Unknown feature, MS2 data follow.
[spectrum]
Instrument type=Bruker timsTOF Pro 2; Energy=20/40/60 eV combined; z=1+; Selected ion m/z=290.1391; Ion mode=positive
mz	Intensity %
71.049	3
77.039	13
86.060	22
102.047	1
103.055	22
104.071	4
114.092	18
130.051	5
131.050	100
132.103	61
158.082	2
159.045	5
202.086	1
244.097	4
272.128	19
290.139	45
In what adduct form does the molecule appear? [M+H]+
Can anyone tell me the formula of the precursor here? C16H20NO4+
Losses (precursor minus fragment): H2O (water) to 272.128
Anyone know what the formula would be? C16H19NO4
Structural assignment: O=C(Cc1coc2ccccc12)N1CCOCC1CCO
